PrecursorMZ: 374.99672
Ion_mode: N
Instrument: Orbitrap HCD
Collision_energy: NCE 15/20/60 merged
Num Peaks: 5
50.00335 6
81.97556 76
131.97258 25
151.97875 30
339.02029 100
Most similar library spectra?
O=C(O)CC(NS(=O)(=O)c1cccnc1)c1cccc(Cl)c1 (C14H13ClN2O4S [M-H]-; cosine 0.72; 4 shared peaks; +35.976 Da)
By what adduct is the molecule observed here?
[M+Cl]-
Which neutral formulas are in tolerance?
C10H11F3N4O2S2 (-0.7 ppm), C7H8Cl2F2N10 (-1.6 ppm), C10H3F3N8O3 (-2.1 ppm), C13H10FN2O6P (+3.7 ppm); 64 CHNOPSFCl formulas within 5 ppm
Formula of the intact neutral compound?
C10H11F3N4O2S2
Major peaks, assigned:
339.02029 C10H10F3N4O2S2-, 151.97875 C4HF3NS-, 131.97258 C4F2NS-, 81.97556 C3NS-
What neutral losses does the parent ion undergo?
ClH (hydrogen chloride) to 339.02029
Best-matching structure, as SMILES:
Cc1cnn(C)c1S(=O)(=O)NCc1nc(C(F)(F)F)cs1
